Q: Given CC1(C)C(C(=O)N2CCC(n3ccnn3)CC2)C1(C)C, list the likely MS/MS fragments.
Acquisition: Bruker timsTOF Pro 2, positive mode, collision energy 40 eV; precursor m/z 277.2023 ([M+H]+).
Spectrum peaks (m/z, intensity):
# >30%
125.0967 [C8H13O+] 97.1015 [C7H13+]
# 5-30%
153.1139 [C7H13N4+] 84.0814 [C5H10N+]
# <5%
83.0860 [C6H11+]
Ion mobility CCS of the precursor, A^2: 165.3
